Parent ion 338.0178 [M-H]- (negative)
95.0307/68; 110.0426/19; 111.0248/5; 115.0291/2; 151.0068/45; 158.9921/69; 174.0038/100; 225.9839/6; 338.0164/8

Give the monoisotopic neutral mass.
339.0245
Deduce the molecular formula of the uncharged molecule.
C14H11ClFN3O2S
Q: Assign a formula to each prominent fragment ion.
225.9839 C8H5ClN3OS-; 174.0038 C6H5FNO2S-; 158.9921 C6H4FO2S-; 151.0068 C7H4ClN2-; 95.0307 C6H4F-
From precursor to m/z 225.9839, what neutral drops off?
C6H5FO
Which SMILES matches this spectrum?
O=S(=O)(NCc1cn2cc(Cl)ccc2n1)c1ccc(F)cc1
Instrument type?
Bruker timsTOF Pro 2
Which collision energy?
40 eV
CCS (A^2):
176.6
